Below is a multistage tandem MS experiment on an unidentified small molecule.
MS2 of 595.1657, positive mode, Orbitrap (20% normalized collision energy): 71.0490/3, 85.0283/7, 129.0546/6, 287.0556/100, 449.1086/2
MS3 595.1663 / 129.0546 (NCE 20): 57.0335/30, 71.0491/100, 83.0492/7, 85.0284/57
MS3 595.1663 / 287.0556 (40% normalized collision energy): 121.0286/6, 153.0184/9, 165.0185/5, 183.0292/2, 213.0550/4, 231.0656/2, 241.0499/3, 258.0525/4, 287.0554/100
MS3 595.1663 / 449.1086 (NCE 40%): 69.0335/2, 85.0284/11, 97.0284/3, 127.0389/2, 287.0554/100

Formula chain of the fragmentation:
C27H31O15+, minus C21H22O12 gives C6H9O3+
C27H31O15+, minus C12H20O9 gives C15H11O6+
C27H31O15+, minus C6H10O4 gives C21H21O11+
Q: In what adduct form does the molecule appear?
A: [M+H]+
Q: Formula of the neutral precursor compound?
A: C27H30O15
Q: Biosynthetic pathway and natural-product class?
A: Shikimates and Phenylpropanoids / Flavonoids
Q: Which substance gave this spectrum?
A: 3''-O-L-Rhamnopyranosylastragalin
Q: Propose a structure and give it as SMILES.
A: CC1OC(OC2C(O)C(CO)OC(Oc3c(-c4ccc(O)cc4)oc4cc(O)cc(O)c4c3=O)C2O)C(O)C(O)C1O
Q: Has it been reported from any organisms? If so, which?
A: Peltophorum pterocarpum, Justicia laevilinguis, Justicia comata, Blepharis integrifolia
